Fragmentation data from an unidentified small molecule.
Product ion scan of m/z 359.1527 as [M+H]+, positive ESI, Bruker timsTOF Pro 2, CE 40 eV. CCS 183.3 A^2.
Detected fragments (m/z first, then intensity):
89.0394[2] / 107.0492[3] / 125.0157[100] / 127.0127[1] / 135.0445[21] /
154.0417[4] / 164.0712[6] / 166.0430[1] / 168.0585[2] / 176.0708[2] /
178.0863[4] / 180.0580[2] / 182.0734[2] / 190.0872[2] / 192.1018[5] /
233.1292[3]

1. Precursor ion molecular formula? C20H24ClN2O2+
2. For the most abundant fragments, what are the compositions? 164.0712 C9H10NO2+; 135.0445 C8H7O2+; 125.0157 C7H6Cl+
3. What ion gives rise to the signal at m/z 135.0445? C8H7O2+
4. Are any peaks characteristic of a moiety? 125.0157 = chlorobenzyl
5. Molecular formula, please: C20H23ClN2O2
6. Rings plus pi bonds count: 10
7. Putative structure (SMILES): O=C(O)c1ccc(CN2CCCN(Cc3ccc(Cl)cc3)CC2)cc1
